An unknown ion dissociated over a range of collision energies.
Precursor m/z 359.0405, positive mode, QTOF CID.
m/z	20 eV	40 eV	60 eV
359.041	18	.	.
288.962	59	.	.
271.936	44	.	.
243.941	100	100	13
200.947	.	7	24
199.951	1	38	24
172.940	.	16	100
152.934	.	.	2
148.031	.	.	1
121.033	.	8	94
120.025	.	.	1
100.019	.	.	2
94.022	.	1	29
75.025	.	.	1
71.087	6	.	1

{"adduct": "[M+H]+", "formula": "C14H16BrFN2O3", "smiles": "c1c(F)c(Br)cc2oc(=O)n(CC(=O)NC(C)C(C)C)c12"}
